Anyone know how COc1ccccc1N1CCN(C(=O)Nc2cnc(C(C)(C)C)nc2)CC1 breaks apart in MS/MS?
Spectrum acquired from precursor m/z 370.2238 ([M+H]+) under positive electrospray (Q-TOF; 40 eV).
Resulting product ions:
# Large (>30%)
178.0983
# Medium (5-30%)
150.0922, 163.0750, 193.1343
